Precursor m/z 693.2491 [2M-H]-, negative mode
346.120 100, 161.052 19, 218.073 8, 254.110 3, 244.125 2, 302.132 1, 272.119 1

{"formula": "C17H18FN3O4", "fragments": "346.120 C17H17FN3O4-; 218.073 C11H9FN3O-; 161.052 C9H6FN2-", "groups": "carboxylic acid, amide, benzene ring, pyrazole, aryl fluoride", "smiles": "O=C(O)CN(C(=O)c1ccn(-c2ccc(F)cc2)n1)C1CCOCC1", "instrument": "Bruker timsTOF Pro 2", "collision_energy": "40 eV", "ccs": "250.6"}
